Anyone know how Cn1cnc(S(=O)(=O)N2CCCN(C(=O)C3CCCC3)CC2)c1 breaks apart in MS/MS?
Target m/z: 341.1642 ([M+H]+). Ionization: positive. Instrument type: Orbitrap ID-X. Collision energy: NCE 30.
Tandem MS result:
{245.107;100 [C9H17N4O2S+],69.070;13 [C5H9+],83.060;6 [C4H7N2+],341.162;5,97.064;4 [C6H9O+]}
